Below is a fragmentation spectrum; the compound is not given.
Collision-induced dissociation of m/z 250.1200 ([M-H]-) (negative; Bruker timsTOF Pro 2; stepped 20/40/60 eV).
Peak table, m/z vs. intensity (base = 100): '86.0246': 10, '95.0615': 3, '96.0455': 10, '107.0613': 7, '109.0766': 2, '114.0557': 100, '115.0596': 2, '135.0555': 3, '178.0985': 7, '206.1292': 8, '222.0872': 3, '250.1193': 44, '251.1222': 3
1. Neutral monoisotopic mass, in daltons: 251.1270
2. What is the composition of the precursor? C12H16N3O3-
3. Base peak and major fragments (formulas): 206.1292 C11H16N3O-, 178.0985 C9H12N3O-, 114.0557 C5H8NO2-, 96.0455 C5H6NO-, 86.0246 C3H4NO2-
4. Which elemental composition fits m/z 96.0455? C5H6NO-
5. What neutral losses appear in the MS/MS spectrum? CO2 (carbon dioxide) to 206.1292
6. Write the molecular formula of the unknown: C12H17N3O3
7. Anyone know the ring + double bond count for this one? 6
8. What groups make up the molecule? carboxylic acid, amide, pyrazole
9. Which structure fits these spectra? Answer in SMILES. Cc1cc(C)n(CC(=O)NC2(C(=O)O)CCC2)n1
